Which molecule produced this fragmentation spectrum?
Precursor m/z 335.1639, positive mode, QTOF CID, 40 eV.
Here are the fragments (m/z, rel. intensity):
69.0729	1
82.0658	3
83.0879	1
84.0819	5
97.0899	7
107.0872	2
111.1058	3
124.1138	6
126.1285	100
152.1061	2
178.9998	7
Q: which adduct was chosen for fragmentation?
[M+H]+
Monoisotopic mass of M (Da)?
334.1560
Anyone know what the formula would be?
C17H23ClN4O
double_bond_equivalents:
8
Proper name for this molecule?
5-chloro-N-(1-ethyl-3-methylpiperidin-4-yl)-N-methylpyrazolo[1,5-a]pyridine-2-carboxamide
Tentative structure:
CCN1CCC(N(C)C(=O)c2cc3cc(Cl)ccn3n2)C(C)C1
